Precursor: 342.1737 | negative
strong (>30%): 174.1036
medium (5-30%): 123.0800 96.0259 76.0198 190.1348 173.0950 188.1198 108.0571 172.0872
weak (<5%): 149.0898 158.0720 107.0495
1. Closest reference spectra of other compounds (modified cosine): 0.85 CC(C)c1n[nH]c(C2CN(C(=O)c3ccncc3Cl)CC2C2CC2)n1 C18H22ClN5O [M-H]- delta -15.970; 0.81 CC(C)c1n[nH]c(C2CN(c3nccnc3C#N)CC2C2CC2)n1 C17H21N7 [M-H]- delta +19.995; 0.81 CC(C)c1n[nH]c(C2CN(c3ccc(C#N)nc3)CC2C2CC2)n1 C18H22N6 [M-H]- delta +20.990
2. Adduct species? [M-H]-
3. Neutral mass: 343.1808
4. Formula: C18H22FN5O
5. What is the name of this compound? 4-[(3R,4R)-3-cyclopropyl-4-[3-(propan-2-yl)-1H-1,2,4-triazol-5-yl]pyrrolidine-1-carbonyl]-3-fluoropyridine
6. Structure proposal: CC(C)c1n[nH]c(C2CN(C(=O)c3ccncc3F)CC2C2CC2)n1
7. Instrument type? Bruker timsTOF Pro 2
8. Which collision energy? 60 eV
9. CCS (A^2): 186.6
